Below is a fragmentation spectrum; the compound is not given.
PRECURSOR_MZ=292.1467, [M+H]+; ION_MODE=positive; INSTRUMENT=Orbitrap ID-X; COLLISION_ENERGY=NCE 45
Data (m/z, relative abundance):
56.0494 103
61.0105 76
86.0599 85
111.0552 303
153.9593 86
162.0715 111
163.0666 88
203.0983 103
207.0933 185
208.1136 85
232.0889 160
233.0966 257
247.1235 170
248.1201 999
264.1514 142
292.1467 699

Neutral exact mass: 291.1383. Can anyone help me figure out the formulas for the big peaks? 248.1201 C13H15FN3O+; 247.1235 C14H16FN2O+; 232.0889 C12H11FN3O+; 207.0933 C11H12FN2O+; 111.0552 C5H7N2O+. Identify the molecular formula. C15H18FN3O2. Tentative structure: CC1CC(=O)NN=C1c1ccc(N2CCOCC2)c(F)c1.
